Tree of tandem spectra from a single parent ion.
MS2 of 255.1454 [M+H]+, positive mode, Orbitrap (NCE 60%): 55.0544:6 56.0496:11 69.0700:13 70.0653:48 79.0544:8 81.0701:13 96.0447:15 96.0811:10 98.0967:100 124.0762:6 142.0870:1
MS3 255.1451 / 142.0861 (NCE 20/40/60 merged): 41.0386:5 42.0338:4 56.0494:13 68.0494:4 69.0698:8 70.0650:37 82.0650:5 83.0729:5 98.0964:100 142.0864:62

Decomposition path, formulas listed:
C11H19N4O3+, minus C4H7N3O gives C7H12NO2+
FORMULA: C11H18N4O3
SMILES: Cc1nc(CNC(=O)N2CCCC(C)(O)C2)no1
